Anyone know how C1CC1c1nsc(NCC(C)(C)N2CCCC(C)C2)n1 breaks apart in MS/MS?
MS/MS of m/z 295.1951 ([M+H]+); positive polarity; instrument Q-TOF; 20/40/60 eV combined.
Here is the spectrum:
strong (>30%): 100.1124 [C6H14N+] 154.1595 [C10H20N+] 196.0909 [C9H14N3S+] 295.1957 [C15H27N4S+]
medium (5-30%): 70.0655 [C4H8N+] 87.0265 100.0218 102.0376 129.0484 198.0874
weak (<5%): 68.0499 [C4H6N+] 83.0856 [C6H11+] 96.0681 [C5H8N2+] 97.0762 [C5H9N2+] 98.0967 [C6H12N+] 124.1123 [C8H14N+]
